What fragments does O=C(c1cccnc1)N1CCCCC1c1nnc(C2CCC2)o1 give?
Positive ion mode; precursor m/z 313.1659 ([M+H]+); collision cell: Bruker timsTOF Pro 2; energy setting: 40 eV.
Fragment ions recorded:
189.103; 0.055
106.030; 1.000
78.034; 0.189
